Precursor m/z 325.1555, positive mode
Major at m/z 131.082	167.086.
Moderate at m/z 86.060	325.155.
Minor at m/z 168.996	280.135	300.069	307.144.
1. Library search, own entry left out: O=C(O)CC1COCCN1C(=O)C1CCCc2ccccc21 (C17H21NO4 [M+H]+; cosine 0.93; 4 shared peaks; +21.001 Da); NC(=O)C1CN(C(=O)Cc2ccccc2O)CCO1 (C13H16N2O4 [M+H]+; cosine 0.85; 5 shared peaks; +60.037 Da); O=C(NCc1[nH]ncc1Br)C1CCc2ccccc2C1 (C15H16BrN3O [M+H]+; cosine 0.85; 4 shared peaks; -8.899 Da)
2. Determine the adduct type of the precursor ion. [M+H]+
3. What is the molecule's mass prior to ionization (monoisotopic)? 324.1474
4. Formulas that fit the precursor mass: C14H23F3N2OS (-0.3 ppm), C17H25O4P (-2.5 ppm), C19H20N2O3 (+2.6 ppm), C10H25N6O2PS (-4.7 ppm), C19H20F4 (-5.8 ppm); 43 CHNOPSFCl formulas within 10 ppm
5. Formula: C19H20N2O3
6. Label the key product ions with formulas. 167.086 C13H11+, 131.082 C5H11N2O2+, 86.060 C4H8NO+
7. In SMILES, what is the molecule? NC(=O)C1CN(C(=O)C(c2ccccc2)c2ccccc2)CCO1
8. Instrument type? Bruker timsTOF Pro 2
9. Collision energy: 20 eV
10. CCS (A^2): 173.2
